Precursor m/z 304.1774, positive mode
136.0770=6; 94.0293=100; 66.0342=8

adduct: [M+H]+
formula: C15H21N5O2
fragments: 136.0770 C8H10NO+; 94.0293 C5H4NO+; 66.0342 C4H4N+
smiles: CC(C)n1cccc1C(=O)N1CCC(O)(Cn2ccnn2)C1
instrument: Bruker timsTOF Pro 2
collision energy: 60 eV
ccs: 171.4
